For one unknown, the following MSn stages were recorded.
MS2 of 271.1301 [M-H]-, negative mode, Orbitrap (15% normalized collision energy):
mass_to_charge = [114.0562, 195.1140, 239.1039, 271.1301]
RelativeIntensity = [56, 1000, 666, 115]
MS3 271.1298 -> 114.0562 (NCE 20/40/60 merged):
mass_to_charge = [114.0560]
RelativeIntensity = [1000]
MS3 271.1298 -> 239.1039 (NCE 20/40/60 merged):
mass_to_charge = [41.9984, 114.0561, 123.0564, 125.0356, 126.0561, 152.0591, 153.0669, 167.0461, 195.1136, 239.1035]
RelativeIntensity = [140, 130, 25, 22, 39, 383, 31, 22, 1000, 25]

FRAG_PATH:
C12H19N2O5- -(C7H11NO3)-> C5H8NO2-
C12H19N2O5- -(CH4O)-> C11H15N2O4-
1. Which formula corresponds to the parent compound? C12H20N2O5
2. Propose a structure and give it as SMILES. COC(=O)NC(C(=O)N1CCCC1C(=O)O)C(C)C
